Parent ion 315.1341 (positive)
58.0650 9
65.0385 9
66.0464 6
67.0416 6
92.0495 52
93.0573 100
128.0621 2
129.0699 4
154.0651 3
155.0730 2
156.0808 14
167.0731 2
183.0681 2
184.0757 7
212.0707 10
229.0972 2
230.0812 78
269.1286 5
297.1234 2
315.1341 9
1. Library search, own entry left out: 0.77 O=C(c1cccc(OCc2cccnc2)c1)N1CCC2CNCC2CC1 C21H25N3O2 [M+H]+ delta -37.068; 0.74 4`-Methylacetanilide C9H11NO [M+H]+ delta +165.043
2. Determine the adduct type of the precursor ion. [M+H]+
3. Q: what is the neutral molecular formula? C17H18N2O4
4. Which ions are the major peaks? 212.0707 C13H10NO2+; 156.0808 C11H10N+; 93.0573 C6H7N+; 92.0495 C6H6N+; 58.0650 C3H8N+
5. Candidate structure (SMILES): CC(C)(NC(=O)c1cccc(OCc2cccnc2)c1)C(=O)O
6. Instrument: Orbitrap ID-X, MSn scans merged into one pseudo-MS2
7. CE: stepped or merged NCE 20/30/40/60
